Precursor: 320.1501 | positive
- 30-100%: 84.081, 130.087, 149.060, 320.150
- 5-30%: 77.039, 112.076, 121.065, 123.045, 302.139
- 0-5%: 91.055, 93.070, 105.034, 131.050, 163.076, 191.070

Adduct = [M+H]+
Candidate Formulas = C10H18F5N5O (-1.0 ppm), C17H21NO5 (+2.7 ppm), C12H21F4NO4 (+6.7 ppm); 32 CHNOPSFCl formulas within 10 ppm
Formula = C17H21NO5
Fragments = 149.060 C9H9O2+; 130.087 C6H12NO2+; 84.081 C5H10N+
Rdbe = 8
Smiles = O=C(O)C1CCCN(C(=O)CCc2ccc3c(c2)OCCO3)C1
Instrument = Bruker timsTOF Pro 2
Collision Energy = 20/40/60 eV combined
Ccs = 174.5
